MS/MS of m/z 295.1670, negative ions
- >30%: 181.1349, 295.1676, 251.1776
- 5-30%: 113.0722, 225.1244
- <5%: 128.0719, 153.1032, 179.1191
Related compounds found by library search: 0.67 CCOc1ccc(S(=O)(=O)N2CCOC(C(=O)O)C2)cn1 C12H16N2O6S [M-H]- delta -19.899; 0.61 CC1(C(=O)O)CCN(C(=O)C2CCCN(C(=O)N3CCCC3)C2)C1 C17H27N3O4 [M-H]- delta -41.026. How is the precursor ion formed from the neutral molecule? [M-H]-. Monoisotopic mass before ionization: 296.1736. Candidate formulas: C12H25FN2O5 (-1.6 ppm), C15H24N2O4 (+2.3 ppm), C18H23F3 (-3.1 ppm); 21 CHNOPSFCl formulas within 10 ppm. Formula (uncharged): C15H24N2O4. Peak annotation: 251.1776 C14H23N2O2-; 225.1244 C11H17N2O3-; 181.1349 C10H17N2O-; 128.0719 C6H10NO2-; 113.0722 C5H9N2O-. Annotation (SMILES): CCCC(=O)N1CCCC1C(=O)N1CCCC(C(=O)O)C1. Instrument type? Bruker timsTOF Pro 2. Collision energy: 20/40/60 eV combined. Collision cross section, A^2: 172.1.
